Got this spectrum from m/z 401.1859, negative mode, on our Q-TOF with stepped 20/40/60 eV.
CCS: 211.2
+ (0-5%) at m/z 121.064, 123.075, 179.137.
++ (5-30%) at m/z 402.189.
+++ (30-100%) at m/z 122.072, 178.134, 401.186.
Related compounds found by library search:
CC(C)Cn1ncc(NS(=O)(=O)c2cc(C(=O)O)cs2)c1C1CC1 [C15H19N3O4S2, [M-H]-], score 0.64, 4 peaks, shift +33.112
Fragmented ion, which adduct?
[M-H]-
Proposed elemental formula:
C20H27ClN6O
Assign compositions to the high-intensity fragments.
178.134 C10H16N3-, 122.072 C6H8N3-
Identify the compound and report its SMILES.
CC(C)(C)n1nc(C2CC2)cc1NC(=O)NC1CCN(c2ncccc2Cl)C1
